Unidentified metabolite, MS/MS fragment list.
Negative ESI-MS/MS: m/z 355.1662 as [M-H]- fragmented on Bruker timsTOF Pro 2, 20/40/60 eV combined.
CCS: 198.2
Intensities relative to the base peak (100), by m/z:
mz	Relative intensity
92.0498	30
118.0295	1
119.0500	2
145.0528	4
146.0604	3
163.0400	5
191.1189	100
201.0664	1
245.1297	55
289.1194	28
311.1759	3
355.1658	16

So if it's [M-H]-, the molecule itself is 355.1662 + 1.0073 = 356.1735 Da.
With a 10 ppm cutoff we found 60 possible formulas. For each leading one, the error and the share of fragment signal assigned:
C20H24N2O4 -0.4 ppm, 100%
C15H25ClN6O2 +2.0 ppm, 100%
C13H24N8O2S -2.3 ppm, 100%
C14H25N6O3P +2.5 ppm, 100%
C13H21FN8O3 +4.0 ppm, 100%
Rather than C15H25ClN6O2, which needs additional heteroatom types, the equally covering C20H24N2O4 is selected (-0.4 ppm, RDBE 10).
Identify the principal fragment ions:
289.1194 C15H17N2O4-, loss of C5H6
245.1297 C14H17N2O2-, loss of C6H6O2
191.1189 C11H15N2O-, loss of C9H8O3
163.0400 C9H7O3-, loss of C11H16N2O
146.0604 C9H8NO-, loss of C11H15NO3
92.0498 C6H6N-, loss of C14H17NO4
Putative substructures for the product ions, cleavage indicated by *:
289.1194 *C(C(=O)O)C(*)C(=O)Nc1ccc(C(=O)NCC(C)C)cc1
191.1189 *Nc1ccc(C(=O)NCC(C)C)cc1
163.0400 *C(=O)C1C2C=CC(C2)C1C(=O)O
92.0498 *Nc1ccc(*)cc1
With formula C20H24N2O4, the structure that explains the spectrum is CC(C)CNC(=O)c1ccc(NC(=O)C2C3C=CC(C3)C2C(=O)O)cc1.
Closely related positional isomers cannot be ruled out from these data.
